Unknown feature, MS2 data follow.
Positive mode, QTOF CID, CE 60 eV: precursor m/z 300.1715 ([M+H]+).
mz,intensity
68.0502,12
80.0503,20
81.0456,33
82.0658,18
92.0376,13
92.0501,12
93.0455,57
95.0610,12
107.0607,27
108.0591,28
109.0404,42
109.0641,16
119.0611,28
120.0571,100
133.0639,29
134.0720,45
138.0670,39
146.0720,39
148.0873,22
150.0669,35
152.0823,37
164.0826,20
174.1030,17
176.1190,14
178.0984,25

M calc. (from [M+H]+): 300.1715 - 1.0073 = 299.1642 Da
Candidates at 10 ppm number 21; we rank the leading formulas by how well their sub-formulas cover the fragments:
C17H21N3O2 +2.8 ppm, 96%
C10H18FN9O +8.0 ppm, 96%
C14H22FN3O3 -1.0 ppm, 93%
C14H25N3O2S -8.4 ppm, 93%
Candidate C17H21N3O2 preferred (+2.8 ppm, RDBE 9); candidates such as C10H18FN9O achieve the same coverage only with more heteroatom kinds.
Peak-by-peak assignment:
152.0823 C7H10N3O+, loss of C10H12O
146.0720 C8H8N3+, loss of C9H14O2
138.0670 C6H8N3O+, loss of C11H14O
134.0720 C7H8N3+, loss of C10H14O2
120.0571 C6H6N3+, loss of C11H16O2
109.0404 C5H5N2O+, loss of C12H17NO
93.0455 C5H5N2+, loss of C12H17NO2
Parts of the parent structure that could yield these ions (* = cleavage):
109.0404 *c1nccc(CO)n1
93.0455 *Cc1ccnc(*)n1
Answer: C17H21N3O2, Cc1ccc(OC2CCN(c3nccc(CO)n3)CC2)cc1
